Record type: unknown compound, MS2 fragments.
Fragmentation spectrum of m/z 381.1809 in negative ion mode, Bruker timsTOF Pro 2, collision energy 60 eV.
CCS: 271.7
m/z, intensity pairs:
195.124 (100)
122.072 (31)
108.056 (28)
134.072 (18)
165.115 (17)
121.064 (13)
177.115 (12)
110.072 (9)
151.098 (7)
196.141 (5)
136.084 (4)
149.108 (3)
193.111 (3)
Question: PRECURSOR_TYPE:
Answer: [M+Cl]-
Question: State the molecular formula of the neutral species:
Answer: C17H26N6O2
Question: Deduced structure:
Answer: Cc1n[nH]c(C2CCOC2CN(C)C(=O)Cc2c(C)nn(C)c2C)n1
